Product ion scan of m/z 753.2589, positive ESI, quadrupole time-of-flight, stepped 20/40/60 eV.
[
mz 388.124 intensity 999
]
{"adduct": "[2M+Na]+", "formula": "C18H18F3N3O2", "precursor_ion": "C36H36F6N6NaO4+", "rdbe": "10"}
